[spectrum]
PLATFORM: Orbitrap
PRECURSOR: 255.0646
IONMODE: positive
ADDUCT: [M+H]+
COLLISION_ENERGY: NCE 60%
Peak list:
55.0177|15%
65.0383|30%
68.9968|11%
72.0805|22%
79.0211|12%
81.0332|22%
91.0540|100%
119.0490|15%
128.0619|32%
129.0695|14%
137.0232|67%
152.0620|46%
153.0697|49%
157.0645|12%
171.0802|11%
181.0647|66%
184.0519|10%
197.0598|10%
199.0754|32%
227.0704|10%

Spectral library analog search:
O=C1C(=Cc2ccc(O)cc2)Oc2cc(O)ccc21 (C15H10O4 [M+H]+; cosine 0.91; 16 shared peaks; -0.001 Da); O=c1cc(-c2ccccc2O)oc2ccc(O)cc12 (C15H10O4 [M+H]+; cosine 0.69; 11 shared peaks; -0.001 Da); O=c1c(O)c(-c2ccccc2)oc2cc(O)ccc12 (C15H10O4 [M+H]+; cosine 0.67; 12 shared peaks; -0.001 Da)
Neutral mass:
254.0579
Formula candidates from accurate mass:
C15H10O4 (-2.3 ppm), C6H12FN4O4P (-2.7 ppm), C10H10F4O3 (+2.8 ppm), C7H12ClFN4O3 (-3.4 ppm); 15 CHNOPSFCl formulas within 5 ppm
What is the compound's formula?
C15H10O4
Fragmentation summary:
227.0704 C14H11O3+; 119.0490 C8H7O+; 65.0383 C5H5+
